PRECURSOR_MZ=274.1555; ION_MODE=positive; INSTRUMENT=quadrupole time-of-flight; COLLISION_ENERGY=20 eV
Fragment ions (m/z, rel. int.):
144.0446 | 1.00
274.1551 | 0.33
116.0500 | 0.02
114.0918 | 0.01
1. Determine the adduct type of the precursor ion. [M+H]+
2. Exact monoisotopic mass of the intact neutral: 273.1477
3. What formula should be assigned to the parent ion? C15H20N3O2+
4. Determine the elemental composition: C15H19N3O2
5. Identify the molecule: N-[(4-methylmorpholin-2-yl)methyl]-1H-indole-6-carboxamide
6. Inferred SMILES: CN1CCOC(CNC(=O)c2ccc3cc[nH]c3c2)C1
